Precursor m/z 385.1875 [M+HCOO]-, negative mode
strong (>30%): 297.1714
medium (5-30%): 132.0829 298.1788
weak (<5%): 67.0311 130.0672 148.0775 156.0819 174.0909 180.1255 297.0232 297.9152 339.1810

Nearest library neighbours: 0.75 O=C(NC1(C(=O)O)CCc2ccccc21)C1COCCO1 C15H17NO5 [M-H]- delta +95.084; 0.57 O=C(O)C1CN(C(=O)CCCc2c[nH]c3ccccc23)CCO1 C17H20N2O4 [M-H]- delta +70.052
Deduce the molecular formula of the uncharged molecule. C19H24N4O2
Can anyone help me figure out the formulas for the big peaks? 297.1714 C17H21N4O-, 156.0819 C11H10N-, 132.0829 C9H10N-, 130.0672 C9H8N-
In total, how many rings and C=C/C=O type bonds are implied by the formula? 10
Molecular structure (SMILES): CC(=O)N1Cc2ccccc2CC1C(=O)NCC(C)Cn1cccn1
Which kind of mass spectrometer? Bruker timsTOF Pro 2
Energy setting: 40 eV
CCS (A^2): 191.3
